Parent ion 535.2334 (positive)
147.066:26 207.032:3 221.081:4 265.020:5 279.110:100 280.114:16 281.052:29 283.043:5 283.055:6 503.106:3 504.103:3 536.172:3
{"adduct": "[2M+Na]+", "neutral_mass": "256.1212", "formula": "C15H16N2O2", "fragments": "279.110 C15H16N2NaO2+", "smiles": "O(c1ccccc1)c1ccc(CNC(=O)CC)cn1", "instrument": "Bruker timsTOF Pro 2", "collision_energy": "20/40/60 eV combined", "ccs": "217.5"}
